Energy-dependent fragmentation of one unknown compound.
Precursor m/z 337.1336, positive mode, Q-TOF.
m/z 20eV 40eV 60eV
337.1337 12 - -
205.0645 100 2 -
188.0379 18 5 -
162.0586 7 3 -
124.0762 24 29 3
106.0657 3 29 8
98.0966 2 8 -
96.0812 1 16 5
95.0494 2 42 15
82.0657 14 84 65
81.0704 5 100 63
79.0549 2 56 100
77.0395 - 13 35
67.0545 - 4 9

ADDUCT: [M+H]+
FRAGMENTS: 96.0812 C6H10N+; 82.0657 C5H8N+; 81.0704 C6H9+; 79.0549 C6H7+; 77.0395 C6H5+
FORMULA: C15H20N4O3S
NAME: {1-[3-(4-methylphenyl)-1,2,4-oxadiazol-5-yl]piperidin-4-yl}methanesulfonamide
SMILES: Cc1ccc(-c2noc(N3CCC(CS(N)(=O)=O)CC3)n2)cc1
